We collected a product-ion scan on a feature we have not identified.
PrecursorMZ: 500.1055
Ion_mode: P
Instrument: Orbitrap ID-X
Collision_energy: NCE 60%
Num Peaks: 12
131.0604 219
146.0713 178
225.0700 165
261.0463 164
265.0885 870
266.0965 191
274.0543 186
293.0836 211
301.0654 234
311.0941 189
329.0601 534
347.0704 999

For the [M+H]+ case the neutral comes to 500.1055 - 1.0073 = 499.0982 Da.
Taking C24H20Cl2FN5O2 from the 233 candidates at 5 ppm (+0.8 ppm error, RDBE 16).
Fragment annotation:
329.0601 C16H11ClFN4O+, loss of C8H10ClNO
301.0654 C15H11ClFN4+, loss of C9H10ClNO2
293.0836 C16H10FN4O+, loss of C8H11Cl2NO
265.0885 C15H10FN4+, loss of C9H11Cl2NO2
Thus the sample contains VX-11e (C24H20Cl2FN5O2), drawn as Cc1cnc(Nc2ccc(F)cc2Cl)nc1-c1c[nH]c(C(=O)NC(CO)c2cccc(Cl)c2)c1.
